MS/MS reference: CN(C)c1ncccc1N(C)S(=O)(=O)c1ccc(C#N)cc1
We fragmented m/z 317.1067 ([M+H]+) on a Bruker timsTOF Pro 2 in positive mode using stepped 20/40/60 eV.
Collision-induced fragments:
strong (>30%): 93.058 122.084 [C7H10N2+] 151.111
medium (5-30%): 107.061 [C6H7N2+] 120.066 121.076 [C7H9N2+] 136.087 [C7H10N3+] 317.107 [C15H17N4O2S+]
